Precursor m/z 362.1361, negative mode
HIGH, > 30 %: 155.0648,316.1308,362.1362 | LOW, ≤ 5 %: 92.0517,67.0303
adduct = [M+HCOO]-
neutral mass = 317.1373
formula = C14H21F2N3OS
fragments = 316.1308 C14H20F2N3OS-; 155.0648 C7H11N2S-
groups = urea; thiazole
smiles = CCc1nc(C(C)NC(=O)NC2CCC(F)(F)CC2)cs1
instrument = Bruker timsTOF Pro 2
collision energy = stepped 20/40/60 eV
ccs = 188.8
